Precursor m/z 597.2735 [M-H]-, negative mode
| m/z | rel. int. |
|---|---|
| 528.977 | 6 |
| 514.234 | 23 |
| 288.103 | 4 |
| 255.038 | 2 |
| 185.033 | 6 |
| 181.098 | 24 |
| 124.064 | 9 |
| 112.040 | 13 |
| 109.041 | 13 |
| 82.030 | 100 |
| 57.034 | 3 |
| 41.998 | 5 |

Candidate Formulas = C31H39FN4O7 (+0.8 ppm), C20H43F4N8O4PS (+1.0 ppm), C22H48ClFN4O9S (-1.1 ppm), C40H36F2N2O (+2.0 ppm), C21H40ClF5N8O4 (+4.4 ppm); 262 CHNOPSFCl formulas within 5 ppm
Formula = C31H39FN4O7
Fragments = 181.098 C9H13N2O2-, 124.064 C6H8N2O-, 112.040 C5H6NO2-, 109.041 C5H5N2O-, 82.030 C4H4NO-, 57.034 C3H5O-, 41.998 CNO-
Diagnostic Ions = 41.998 = cyanate
Class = Carboxylic acids and derivatives / Carboxylic acid derivatives
Smiles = CCOC(=O)C=CC(CC1CCNC1=O)NC(=O)C(CC(=O)C(NC(=O)c1cc(C)on1)C(C)C)Cc1ccc(F)cc1
Name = Rupintrivir
Instrument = Orbitrap ID-X, MSn scans merged into one pseudo-MS2
Collision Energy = stepped or merged NCE 15/20/40/60
